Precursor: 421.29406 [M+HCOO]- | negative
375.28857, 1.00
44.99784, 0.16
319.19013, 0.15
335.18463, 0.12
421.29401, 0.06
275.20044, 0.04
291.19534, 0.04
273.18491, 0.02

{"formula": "C24H40O3", "fragments": "375.28857 C24H39O3-, 275.20044 C18H27O2-, 44.99784 CHO2-", "np_class": "Terpenoids > Steroids", "groups": "carboxylic acid, alcohol, steroid-type tetracycle", "smiles": "C1CC(O)CC2CCC3C(CCC4(C)C(C(C)CCC(=O)O)CCC34)C12C", "name": "Lithocholic acid", "instrument": "Orbitrap ID-X", "collision_energy": "15% (normalized)"}
